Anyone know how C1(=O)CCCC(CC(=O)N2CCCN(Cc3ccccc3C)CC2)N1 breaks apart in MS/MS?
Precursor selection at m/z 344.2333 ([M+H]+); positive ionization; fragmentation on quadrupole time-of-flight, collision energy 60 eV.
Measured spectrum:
strong (>30%): 105.0709 [C8H9+]
medium (5-30%): 77.0401 [C6H5+] 79.0555 [C6H7+] 103.0553 [C8H7+]
